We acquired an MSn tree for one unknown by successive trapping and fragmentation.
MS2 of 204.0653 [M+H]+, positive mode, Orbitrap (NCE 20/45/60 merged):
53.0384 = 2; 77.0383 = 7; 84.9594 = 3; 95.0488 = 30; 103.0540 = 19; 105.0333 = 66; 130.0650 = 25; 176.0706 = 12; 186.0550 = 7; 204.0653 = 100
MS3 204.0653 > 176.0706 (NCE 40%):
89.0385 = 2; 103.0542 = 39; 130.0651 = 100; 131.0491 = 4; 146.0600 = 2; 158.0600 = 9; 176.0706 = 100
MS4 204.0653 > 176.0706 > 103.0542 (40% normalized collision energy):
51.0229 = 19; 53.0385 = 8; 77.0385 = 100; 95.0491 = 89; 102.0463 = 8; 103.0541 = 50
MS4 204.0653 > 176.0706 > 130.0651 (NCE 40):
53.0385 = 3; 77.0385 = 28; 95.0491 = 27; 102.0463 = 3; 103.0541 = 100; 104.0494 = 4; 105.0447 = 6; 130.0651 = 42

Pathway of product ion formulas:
C11H10NO3+ -(CO)-> C10H10NO2+ -(CH2O2)-> C9H8N+
Elemental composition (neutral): C11H9NO3
Give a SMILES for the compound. Cc1nc(C(=O)O)c(-c2ccccc2)o1
